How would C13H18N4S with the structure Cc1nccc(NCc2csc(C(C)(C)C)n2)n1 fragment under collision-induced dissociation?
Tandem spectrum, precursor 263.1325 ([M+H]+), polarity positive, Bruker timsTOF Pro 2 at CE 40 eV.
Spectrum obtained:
(70.9959, 10)
(98.0066, 100) <C4H4NS+>
(110.0720, 20) <C5H8N3+>
(112.0223, 12)
(139.0461, 3) <C7H9NS+>
(154.0693, 61) <C8H12NS+>
(247.1016, 4) <C12H15N4S+>
(248.1098, 3) <C12H16N4S+>
(263.1332, 8) <C13H19N4S+>
CCS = 168.0
